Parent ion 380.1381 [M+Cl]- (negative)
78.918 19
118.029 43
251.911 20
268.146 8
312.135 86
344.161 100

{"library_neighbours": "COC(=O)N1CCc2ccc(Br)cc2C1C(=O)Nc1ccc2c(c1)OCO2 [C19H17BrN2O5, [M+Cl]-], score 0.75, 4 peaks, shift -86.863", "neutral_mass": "345.1689", "formula": "C18H23N3O4", "fragments": "344.161 C18H22N3O4-, 312.135 C17H18N3O3-, 118.029 C7H4NO-", "smiles": "CCC(CC)n1nccc1C(=O)NC(C(=O)OC)c1cccc(O)c1", "instrument": "Orbitrap ID-X, MSn scans merged into one pseudo-MS2", "collision_energy": "stepped or merged NCE 15/20/40/60"}
